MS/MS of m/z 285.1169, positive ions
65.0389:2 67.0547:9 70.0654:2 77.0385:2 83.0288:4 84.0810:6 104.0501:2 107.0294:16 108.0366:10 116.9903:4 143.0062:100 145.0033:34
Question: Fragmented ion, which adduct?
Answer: [M+H]+
Question: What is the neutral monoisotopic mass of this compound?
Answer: 284.1092
Question: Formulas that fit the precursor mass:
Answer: C14H18ClFN2O (+1.6 ppm), C13H18FN2O2P (+2.2 ppm), C9H21ClN4O2S (+7.9 ppm), C7H12F4N8 (-8.7 ppm); 29 CHNOPSFCl formulas within 10 ppm
Question: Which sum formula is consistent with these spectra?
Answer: C14H18ClFN2O
Question: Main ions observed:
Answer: 143.0062 C7H5ClF+, 108.0366 C7H5F+, 107.0294 C7H4F+, 84.0810 C5H10N+, 67.0547 C5H7+
Question: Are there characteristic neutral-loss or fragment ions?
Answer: 77.0385 = phenyl
Question: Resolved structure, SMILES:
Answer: C(c1ccc(F)cc1Cl)N(C)C(=O)C1CCCC1N
Question: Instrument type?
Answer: Bruker timsTOF Pro 2
Question: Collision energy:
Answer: 60 eV
Question: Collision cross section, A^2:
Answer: 163.9
